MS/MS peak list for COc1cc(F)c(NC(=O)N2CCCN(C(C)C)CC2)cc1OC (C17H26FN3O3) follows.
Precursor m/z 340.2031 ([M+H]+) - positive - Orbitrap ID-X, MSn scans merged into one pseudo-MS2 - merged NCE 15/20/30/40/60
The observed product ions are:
No.	M/Z	relative abundance	Ion
1	41.039	3	C3H5+
2	43.054	3	C3H7+
3	44.049	12	C2H6N+
4	56.049	3	C3H6N+
5	58.065	25	C3H8N+
6	72.081	2	C4H10N+
7	73.076	5	C3H9N2+
8	81.045	2	C4H5N2+
9	84.081	3	C5H10N+
10	86.096	3	C5H12N+
11	91.054	2	C7H7+
12	100.112	4	C6H14N+
13	101.107	30	C5H13N2+
14	115.123	3	C6H15N2+
15	137.108	2	C8H13N2+
16	143.154	100	C8H19N2+
17	147.080	4
